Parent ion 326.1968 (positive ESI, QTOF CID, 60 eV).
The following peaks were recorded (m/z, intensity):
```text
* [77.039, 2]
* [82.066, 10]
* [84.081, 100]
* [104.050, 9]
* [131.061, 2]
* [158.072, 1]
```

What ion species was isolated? [M+H]+. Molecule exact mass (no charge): 325.1903. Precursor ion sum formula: C18H24N5O+. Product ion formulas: 104.050 C7H6N+, 84.081 C5H10N+, 82.066 C5H8N+. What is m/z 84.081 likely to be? C5H10N+. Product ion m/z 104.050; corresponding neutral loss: C11H18N4O. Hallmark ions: 77.039 = phenyl. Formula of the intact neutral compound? C18H23N5O. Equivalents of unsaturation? 10. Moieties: amide, tertiary amine, benzene ring, pyrrolidine. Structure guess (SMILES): CN1CCCC1C(=O)N(Cc1ccc(-n2cncn2)cc1)C1CC1.
